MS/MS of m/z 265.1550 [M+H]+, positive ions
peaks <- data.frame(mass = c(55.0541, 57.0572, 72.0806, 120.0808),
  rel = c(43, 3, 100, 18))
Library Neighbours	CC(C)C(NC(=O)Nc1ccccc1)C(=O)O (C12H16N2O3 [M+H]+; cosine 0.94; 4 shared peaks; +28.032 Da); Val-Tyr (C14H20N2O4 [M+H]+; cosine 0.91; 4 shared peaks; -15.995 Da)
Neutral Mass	264.1474
Formula	C14H20N2O3
Fragments	120.0808 C8H10N+; 72.0806 C4H10N+; 55.0541 C4H7+
Smiles	C(N)(C(=O)NC(Cc1ccccc1)C(=O)O)C(C)C
Name	H-val-phe-oh
Instrument	Orbitrap ID-X
Collision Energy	NCE 60
